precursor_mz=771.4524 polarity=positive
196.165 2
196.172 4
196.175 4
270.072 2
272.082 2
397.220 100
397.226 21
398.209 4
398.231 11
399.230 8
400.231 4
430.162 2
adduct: [2M+Na]+
formula: C20H30N4O3
rdbe: 8
groups: amide; pyridine; piperidine
smiles: CC(C)C(C)C(=O)N1CCCCC1CN(C)C(=O)c1cccc(C(N)=O)n1
instrument: Bruker timsTOF Pro 2
collision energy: 60 eV
ccs: 269.4
